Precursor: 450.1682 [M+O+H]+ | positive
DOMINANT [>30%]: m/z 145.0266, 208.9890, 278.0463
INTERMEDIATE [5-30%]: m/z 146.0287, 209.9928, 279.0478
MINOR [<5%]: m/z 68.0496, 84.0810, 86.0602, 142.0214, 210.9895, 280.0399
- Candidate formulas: C19H26F3N3O3S (+3.0 ppm), C15H25F2N9S2 (+4.1 ppm), C15H33Cl2N5O3S (-4.9 ppm), C23H29Cl2N3O (-6.4 ppm); 164 CHNOPSFCl formulas within 10 ppm
- Elemental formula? C19H26F3N3O3S
- Compound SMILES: CC(CN1CCCC1)NC(=O)C1CCCN1S(=O)(=O)c1ccccc1C(F)(F)F
- Which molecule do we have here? N-[(2S)-1-(pyrrolidin-1-yl)propan-2-yl]-1-[2-(trifluoromethyl)benzenesulfonyl]pyrrolidine-2-carboxamide
- MS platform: Bruker timsTOF Pro 2
- Collision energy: 60 eV
- Collision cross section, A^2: 190.1
